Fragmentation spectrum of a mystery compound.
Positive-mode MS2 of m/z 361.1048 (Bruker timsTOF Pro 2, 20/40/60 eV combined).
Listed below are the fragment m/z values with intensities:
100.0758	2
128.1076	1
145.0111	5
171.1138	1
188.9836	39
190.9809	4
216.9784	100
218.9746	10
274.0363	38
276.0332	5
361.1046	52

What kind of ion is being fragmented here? [M+H]+. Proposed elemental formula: C18H20N2O2S2. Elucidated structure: O=C(NCCCN1CCOCC1)c1cc2sc3ccccc3c2s1.
